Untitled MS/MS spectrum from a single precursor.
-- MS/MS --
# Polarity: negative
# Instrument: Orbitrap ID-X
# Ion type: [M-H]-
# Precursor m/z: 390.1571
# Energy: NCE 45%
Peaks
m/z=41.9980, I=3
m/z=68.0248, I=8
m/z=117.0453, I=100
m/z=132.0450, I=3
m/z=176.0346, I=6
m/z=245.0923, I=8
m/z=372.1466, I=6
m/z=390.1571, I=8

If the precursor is [M-H]-, then M = 390.1571 + 1.0073 = 391.1644 Da.
With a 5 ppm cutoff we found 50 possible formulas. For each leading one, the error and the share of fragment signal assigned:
C21H21N5O3 -0.2 ppm, 100%
C13H25N7O5S +1.5 ppm, 100%
C16H22ClN9O +2.0 ppm, 100%
C15H22N9O2P +2.5 ppm, 100%
C15H27Cl2N7O -2.7 ppm, 100%
Tied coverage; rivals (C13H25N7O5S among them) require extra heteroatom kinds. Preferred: C21H21N5O3, -0.2 ppm, RDBE 14.
Explained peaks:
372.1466 C21H18N5O2-, loss of water (H2O)
245.0923 C13H13N2O3-, loss of C8H7N3
132.0450 C8H6NO-, loss of C13H14N4O2
117.0453 C7H5N2-, loss of C14H15N3O3
68.0248 C2H2N3-, loss of C19H18N2O3
Fragment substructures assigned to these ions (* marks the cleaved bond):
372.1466 *CCN(CC*)C(=O)c1cccc(NC(=O)c2ccc(-n3cnnc3)cc2)c1C
245.0923 *C(=O)Nc1cccc(C(=O)N2CCOCC2)c1C
68.0248 *n1cnnc1
Match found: C21H21N5O3 / Cc1c(NC(=O)c2ccc(-n3cnnc3)cc2)cccc1C(=O)N1CCOCC1
